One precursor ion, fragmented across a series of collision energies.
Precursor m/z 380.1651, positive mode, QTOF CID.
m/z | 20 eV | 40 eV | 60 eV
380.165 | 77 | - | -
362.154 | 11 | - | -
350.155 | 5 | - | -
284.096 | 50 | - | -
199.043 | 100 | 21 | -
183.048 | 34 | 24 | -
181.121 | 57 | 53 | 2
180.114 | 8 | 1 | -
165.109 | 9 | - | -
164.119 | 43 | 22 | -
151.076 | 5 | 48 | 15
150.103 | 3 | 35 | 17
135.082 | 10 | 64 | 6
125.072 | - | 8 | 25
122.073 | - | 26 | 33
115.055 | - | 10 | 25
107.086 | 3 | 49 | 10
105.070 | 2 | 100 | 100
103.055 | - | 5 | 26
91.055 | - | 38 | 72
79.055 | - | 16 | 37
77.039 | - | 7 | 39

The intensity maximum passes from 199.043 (C9H11O3S+) at low energy to 105.070 (C8H9+) at high energy.
ADDUCT	[M+H]+
FRAGMENTS	362.154 C18H24N3O3S+; 284.096 C13H18NO4S+; 199.043 C9H11O3S+; 183.048 C9H11O2S+; 164.119 C9H14N3+; 150.103 C8H12N3+; 135.082 C9H11O+; 125.072 C6H9N2O+
FORMULA	C18H25N3O4S
SMILES	CCn1cc(C2OCCC2NS(=O)(=O)c2ccc(OC)c(C)c2C)cn1
